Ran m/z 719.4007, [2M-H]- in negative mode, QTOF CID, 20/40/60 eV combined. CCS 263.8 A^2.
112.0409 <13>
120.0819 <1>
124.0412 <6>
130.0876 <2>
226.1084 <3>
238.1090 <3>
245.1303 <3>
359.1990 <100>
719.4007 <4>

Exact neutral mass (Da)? 360.2049. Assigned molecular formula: C20H28N2O4. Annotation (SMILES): C1CC(=O)N(c2ccc(C)c(C)c2)CC1C(=O)NCC(CCC)C(=O)O. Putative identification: 2-({[1-(3,4-dimethylphenyl)-6-oxopiperidin-3-yl]formamido}methyl)pentanoic acid.
